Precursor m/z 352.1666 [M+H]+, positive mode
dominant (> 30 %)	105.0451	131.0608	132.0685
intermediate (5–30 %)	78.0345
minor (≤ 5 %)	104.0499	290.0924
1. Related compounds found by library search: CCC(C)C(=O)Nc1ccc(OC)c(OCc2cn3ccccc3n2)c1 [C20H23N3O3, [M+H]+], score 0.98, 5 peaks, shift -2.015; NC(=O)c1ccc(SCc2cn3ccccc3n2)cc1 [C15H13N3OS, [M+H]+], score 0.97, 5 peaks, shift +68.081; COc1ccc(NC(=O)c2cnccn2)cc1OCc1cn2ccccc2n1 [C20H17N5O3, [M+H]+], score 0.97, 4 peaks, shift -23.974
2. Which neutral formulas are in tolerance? C18H26NO4P (-1.8 ppm), C20H21N3O3 (+2.9 ppm), C13H18FN9O2 (+7.3 ppm); 52 CHNOPSFCl formulas within 10 ppm
3. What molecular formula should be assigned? C20H21N3O3
4. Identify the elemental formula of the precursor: C20H22N3O3+
5. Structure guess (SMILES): COc1ccc(NC(=O)C2CCC2)cc1OCc1cn2ccccc2n1
6. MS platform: Bruker timsTOF Pro 2
7. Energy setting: 60 eV
